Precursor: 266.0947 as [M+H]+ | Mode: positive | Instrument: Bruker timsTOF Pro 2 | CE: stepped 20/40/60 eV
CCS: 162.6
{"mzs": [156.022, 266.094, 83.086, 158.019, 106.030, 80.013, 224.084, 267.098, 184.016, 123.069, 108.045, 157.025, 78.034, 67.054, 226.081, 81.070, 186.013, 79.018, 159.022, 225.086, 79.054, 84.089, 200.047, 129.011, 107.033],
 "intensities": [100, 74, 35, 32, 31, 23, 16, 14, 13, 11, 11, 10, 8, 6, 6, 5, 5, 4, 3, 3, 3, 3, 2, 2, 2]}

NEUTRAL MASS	265.0870
FORMULA	C14H16ClNO2
FRAGMENTS	224.084 C12H15ClNO+, 184.016 C8H7ClNO2+, 156.022 C7H7ClNO+, 106.030 C6H4NO+, 83.086 C6H11+
NAME	N-(3-chloro-4-methoxyphenyl)-2-(cyclopent-2-en-1-yl)acetamide
SMILES	COc1ccc(NC(=O)CC2C=CCC2)cc1Cl
